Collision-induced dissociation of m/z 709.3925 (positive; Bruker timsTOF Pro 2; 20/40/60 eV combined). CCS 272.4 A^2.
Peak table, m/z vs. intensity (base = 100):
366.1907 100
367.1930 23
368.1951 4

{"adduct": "[2M+Na]+", "formula": "C18H25N5O2", "fragments": "366.1907 C18H25N5NaO2+"}
